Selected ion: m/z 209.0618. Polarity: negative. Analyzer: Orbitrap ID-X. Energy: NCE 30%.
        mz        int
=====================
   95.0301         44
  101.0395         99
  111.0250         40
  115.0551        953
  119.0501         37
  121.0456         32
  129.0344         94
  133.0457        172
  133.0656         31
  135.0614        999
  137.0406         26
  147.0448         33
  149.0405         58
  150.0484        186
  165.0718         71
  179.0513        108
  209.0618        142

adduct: [M-H]-
formula: C11H11FO3
smiles: C1C(C(=O)O)C1c1ccc(F)c(OC)c1
